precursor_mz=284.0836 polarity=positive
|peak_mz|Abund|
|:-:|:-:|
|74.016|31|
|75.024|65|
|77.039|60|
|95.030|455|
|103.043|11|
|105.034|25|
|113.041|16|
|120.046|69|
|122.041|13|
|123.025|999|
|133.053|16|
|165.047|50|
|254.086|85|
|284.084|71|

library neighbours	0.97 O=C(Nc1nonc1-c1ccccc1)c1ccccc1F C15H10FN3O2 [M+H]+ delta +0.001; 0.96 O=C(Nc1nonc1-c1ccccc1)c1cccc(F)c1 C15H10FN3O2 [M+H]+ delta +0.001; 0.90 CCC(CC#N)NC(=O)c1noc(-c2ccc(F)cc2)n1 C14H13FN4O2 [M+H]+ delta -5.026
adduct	[M+H]+
candidate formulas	C16H14NO2P (+0.4 ppm), C7H12ClF2N7O (+1.2 ppm), C15H10FN3O2 (+2.2 ppm), C11H19Cl2NO3 (+7.5 ppm), C10H19ClNO4P (+8.1 ppm); 34 CHNOPSFCl formulas within 10 ppm
formula	C15H10FN3O2
precursor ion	C15H11FN3O2+
fragments	123.025 C7H4FO+; 95.030 C6H4F+
groups	amide, benzene ring, aryl fluoride
smiles	O=C(Nc1nonc1-c1ccccc1)c1ccc(F)cc1
instrument	Bruker timsTOF Pro 2
collision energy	20/40/60 eV combined
ccs	159.8
